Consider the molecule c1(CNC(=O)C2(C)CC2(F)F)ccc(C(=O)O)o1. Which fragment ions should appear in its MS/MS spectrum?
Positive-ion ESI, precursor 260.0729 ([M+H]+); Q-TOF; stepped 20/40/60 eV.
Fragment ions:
strong (>30%): 79.0185 125.0238 [C6H5O3+] 242.0629 [C11H10F2NO3+]
medium (5-30%): 69.0340 [C4H5O+] 91.0361 [C4H5F2+] 97.0290 119.0309 [C5H5F2O+] 120.0621 [C5H8F2N+]
weak (<5%): 71.0296 [C4H4F+] 100.0563 [C5H7FN+] 148.0569 [C6H8F2NO+] 192.0659 [C10H10NO3+]
CCS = 158.8
